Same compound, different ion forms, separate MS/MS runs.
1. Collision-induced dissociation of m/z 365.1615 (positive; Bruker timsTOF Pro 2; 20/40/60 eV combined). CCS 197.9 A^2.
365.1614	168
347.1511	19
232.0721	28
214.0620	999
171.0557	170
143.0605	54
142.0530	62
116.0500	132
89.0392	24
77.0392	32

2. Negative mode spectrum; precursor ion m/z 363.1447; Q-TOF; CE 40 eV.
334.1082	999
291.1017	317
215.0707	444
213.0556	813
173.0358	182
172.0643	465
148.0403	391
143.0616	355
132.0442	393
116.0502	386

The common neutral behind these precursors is 364.1542 from 365.1615 as [M+H]+; 364.1520 from 363.1447 as [M-H]-.
{"formula": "C20H20N4O3", "fragments": "from the [M+H]+ precursor, 214.0620 C11H8N3O2+, 171.0557 C10H7N2O+, 143.0605 C9H7N2+, 142.0530 C9H6N2+, 116.0500 C8H6N+", "smiles": "CCOc1ccc(NC(=O)c2cc(C(N)=O)n(-c3ccccc3)n2)c(C)c1", "name": "N3-(4-ethoxy-2-methylphenyl)-1-phenyl-1H-pyrazole-3,5-dicarboxamide"}
